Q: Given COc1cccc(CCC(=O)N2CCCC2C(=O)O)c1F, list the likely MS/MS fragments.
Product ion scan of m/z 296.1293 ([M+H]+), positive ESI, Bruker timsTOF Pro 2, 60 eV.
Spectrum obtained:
70.065 100 C4H8N+
77.039 31 C6H5+
96.037 18 C6H5F+
103.055 29 C8H7+
109.046 64 C7H6F+
138.048 41 C8H7FO+
139.055 33 C8H8FO+
153.072 15 C9H10FO+
Collision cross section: 161.3
